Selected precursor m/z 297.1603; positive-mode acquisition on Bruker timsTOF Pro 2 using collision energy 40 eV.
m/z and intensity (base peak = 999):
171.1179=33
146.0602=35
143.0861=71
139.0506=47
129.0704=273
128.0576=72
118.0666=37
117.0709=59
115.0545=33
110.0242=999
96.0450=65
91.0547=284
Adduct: [M+H]+
Formula: C18H20N2O2
Smiles: Cc1cc(C(=O)N2CC(c3ccccc3)C3CCCC32)no1
